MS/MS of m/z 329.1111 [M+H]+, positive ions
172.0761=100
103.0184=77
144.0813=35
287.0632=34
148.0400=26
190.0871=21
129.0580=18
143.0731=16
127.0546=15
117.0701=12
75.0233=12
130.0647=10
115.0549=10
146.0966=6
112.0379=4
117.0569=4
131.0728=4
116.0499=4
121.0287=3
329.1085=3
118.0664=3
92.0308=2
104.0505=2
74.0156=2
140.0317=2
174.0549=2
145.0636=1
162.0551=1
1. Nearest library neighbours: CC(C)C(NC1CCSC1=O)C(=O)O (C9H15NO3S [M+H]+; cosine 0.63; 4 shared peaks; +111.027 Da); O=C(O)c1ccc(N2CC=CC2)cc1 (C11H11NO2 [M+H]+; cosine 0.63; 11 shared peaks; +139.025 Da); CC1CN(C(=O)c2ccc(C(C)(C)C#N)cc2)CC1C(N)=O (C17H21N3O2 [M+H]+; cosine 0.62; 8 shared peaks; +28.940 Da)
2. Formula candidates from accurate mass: C15H15F3N2O3 (+1.1 ppm), C18H17FN2OS (-2.3 ppm), C9H20N4O7S (-4.4 ppm), C14H20ClF3O3 (-4.5 ppm); 72 CHNOPSFCl formulas within 10 ppm
3. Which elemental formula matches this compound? C15H15F3N2O3
4. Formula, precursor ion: C15H16F3N2O3+
5. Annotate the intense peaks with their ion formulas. 172.0761 C11H10NO+, 148.0400 C5H7FNO3+, 144.0813 C10H10N+
6. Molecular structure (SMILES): O=C(COC(=O)c1ccc(N2CC=CC2)cc1)NCC(F)(F)F
7. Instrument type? Bruker timsTOF Pro 2
8. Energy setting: 40 eV
9. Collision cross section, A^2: 183.4
